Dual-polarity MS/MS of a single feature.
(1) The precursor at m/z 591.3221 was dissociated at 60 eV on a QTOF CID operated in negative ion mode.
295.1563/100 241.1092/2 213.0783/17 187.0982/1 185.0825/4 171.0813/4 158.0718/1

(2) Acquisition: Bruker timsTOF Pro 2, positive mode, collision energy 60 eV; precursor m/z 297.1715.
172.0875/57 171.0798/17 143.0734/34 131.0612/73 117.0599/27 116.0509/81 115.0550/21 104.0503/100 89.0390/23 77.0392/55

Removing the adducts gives 296.1647 from 591.3221 as [2M-H]-, 296.1642 from 297.1715 as [M+H]+.
Q: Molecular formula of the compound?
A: C17H20N4O
Q: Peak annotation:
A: from the [2M-H]- precursor, 295.1563 C17H19N4O-; 213.0783 C11H9N4O-; 185.0825 C10H9N4-; 171.0813 C12H11O-
Q: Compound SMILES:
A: C(NC(=O)C1CC1C1CC1)c1cccc(-c2n[nH]c(C)n2)c1
Q: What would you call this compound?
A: N-{[3-(5-methyl-1H-1,2,4-triazol-3-yl)phenyl]methyl}-[1,1'-bi(cyclopropane)]-2-carboxamide
